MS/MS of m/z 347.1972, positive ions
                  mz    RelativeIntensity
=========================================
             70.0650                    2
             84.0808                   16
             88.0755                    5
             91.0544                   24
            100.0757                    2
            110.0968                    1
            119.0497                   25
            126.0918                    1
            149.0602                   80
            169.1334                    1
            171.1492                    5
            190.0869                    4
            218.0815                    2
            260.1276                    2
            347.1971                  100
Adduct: [M+H]+
Formula: C19H26N2O4
Smiles: c12ccc(C(C)C(=O)N3CCC(N4CCC(O)C4)CC3)cc1OCO2
Instrument: Bruker timsTOF Pro 2
Collision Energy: 20/40/60 eV combined
Ccs: 175.3
